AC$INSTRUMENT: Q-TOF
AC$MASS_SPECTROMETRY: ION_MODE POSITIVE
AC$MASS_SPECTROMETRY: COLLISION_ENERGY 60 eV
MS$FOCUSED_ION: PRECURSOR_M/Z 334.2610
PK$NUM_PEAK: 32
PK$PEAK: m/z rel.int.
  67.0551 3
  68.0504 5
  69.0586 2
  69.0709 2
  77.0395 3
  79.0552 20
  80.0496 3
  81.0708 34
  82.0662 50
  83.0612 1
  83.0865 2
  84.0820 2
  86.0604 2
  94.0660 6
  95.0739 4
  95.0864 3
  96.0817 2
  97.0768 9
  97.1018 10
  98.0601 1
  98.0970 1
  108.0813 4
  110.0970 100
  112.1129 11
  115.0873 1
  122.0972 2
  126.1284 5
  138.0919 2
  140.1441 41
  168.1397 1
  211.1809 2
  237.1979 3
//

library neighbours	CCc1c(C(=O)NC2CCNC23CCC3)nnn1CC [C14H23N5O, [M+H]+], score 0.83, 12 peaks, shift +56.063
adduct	[M+H]+
candidate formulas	C15H32FN5O2 (-0.8 ppm), C16H36N3O2P (-2.4 ppm), C18H31N5O (+2.6 ppm), C18H39NS2 (+4.0 ppm); 7 CHNOPSFCl formulas within 10 ppm
formula	C18H31N5O
fragments	140.1441 C9H18N+; 112.1129 C7H14N+; 110.0970 C7H12N+; 97.1018 C7H13+; 97.0768 C5H9N2+; 82.0662 C5H8N+; 81.0708 C6H9+; 79.0552 C6H7+
smiles	CN(CC1CCCCC1)C(=O)CN1CCCC(n2ccnn2)CC1
name	N-(cyclohexylmethyl)-N-methyl-2-[4-(1H-1,2,3-triazol-1-yl)azepan-1-yl]acetamide
